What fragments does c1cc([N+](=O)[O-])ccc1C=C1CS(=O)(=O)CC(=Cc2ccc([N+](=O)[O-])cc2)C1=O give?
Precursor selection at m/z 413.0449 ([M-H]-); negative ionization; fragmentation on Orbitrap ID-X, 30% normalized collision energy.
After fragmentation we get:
[45.993]=4  [122.024]=5  [148.040]=6  [160.040]=3  [174.055]=3  [176.035]=5  [226.050]=4  [304.060]=2  [319.082]=2  [321.086]=9  [333.050]=4  [334.058]=18  [335.066]=3  [349.081]=100
